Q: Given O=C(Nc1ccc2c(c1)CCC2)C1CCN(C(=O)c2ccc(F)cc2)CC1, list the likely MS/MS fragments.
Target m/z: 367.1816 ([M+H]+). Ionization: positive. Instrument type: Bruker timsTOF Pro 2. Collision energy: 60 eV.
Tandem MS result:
74.0155: 4.9 (C6H2+) | 75.0232: 8.1 (C6H3+) | 95.0295: 64.2 (C6H4F+) |
123.0250: 100.0 (C7H4FO+) | 134.0970: 2.5
